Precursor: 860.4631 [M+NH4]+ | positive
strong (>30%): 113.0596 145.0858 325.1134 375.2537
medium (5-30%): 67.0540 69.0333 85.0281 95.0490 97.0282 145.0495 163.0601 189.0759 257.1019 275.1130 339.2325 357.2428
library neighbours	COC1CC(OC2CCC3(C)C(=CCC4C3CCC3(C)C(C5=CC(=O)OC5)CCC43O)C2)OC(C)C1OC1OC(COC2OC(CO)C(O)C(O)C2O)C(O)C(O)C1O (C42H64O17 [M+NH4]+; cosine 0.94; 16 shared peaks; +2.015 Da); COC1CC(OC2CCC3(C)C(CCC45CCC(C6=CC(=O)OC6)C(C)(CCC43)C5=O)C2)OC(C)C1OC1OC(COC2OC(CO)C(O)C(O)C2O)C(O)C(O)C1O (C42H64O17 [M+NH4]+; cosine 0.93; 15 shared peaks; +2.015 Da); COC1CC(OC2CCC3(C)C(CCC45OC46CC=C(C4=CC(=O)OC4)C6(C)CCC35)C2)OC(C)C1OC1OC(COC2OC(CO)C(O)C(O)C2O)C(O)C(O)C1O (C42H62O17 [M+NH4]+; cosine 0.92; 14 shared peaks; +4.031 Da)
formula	C42H66O17
np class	Terpenoids > Steroids
smiles	COC1CC(OC2CCC3(C)C(CCC4C3CCC3(C)C(C5=CC(=O)OC5)CCC43O)C2)OC(C)C1OC1OC(COC2OC(CO)C(O)C(O)C2O)C(O)C(O)C1O
name	Echujin
reported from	Nerium oleander
instrument	Orbitrap ID-X
collision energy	merged NCE 15/20/60
